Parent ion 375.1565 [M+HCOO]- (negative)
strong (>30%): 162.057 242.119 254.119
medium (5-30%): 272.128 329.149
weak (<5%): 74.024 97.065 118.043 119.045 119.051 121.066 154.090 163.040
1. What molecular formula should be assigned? C18H22N2O4
2. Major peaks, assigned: 329.149 C18H21N2O4-; 272.128 C16H18NO3-; 254.119 C16H16NO2-; 242.119 C15H16NO2-; 162.057 C9H8NO2-; 154.090 C8H12NO2-; 119.051 C8H7O-
3. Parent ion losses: CH2O2 (formic acid from the adduct) to 329.149
4. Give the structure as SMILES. C1N(C(=O)c2ccc3c(c2)CCO3)CC2COCCC12C(=O)NC
5. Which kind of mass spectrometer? Bruker timsTOF Pro 2
6. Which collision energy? 40 eV
7. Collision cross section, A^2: 188.0
